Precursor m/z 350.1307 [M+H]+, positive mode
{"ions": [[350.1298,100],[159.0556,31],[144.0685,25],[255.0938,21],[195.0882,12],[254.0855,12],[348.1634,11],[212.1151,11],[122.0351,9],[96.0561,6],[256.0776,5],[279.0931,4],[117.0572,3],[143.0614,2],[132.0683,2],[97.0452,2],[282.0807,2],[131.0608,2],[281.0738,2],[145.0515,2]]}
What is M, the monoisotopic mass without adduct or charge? 349.1227
Which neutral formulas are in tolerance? C10H25FN3O5PS (-0.7 ppm), C20H16FN3O2 (+2.2 ppm), C20H19N3OS (-4.2 ppm), C10H24ClN3O8 (-5.1 ppm); 81 CHNOPSFCl formulas within 10 ppm
From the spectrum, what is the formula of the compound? C20H16FN3O2
Which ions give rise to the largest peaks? 212.1151 C13H14N3+, 195.0882 C13H11N2+, 117.0572 C8H7N+
Functional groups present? amide; nitrile; benzene ring; pyridine; aryl fluoride
Annotated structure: N#CCCCC(=O)Nc1ccc(Oc2ccc(F)cc2)c2ccncc12
Instrument: Bruker timsTOF Pro 2
CE: 20/40/60 eV combined
CCS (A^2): 183.7
